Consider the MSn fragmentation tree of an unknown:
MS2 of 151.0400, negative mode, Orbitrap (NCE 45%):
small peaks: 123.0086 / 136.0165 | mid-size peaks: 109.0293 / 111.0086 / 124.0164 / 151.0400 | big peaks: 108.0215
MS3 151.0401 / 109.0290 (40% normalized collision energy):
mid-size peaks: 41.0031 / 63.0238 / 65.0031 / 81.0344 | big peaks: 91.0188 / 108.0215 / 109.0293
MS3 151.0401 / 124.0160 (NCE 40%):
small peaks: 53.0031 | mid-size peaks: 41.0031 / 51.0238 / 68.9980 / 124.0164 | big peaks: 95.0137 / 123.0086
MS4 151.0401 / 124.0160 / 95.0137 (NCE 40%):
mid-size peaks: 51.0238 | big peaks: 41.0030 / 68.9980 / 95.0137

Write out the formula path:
C8H7O3-, minus C2H2O gives C6H5O2-
C8H7O3-, minus C2H3 gives C6H4O3-, minus CHO gives C5H3O2-
Adduct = [M-H]-
Formula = C8H8O3
Smiles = CC(=O)c1ccc(O)c(O)c1
Name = 3',4'-Dihydroxyacetophenone
Main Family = Pinaceae
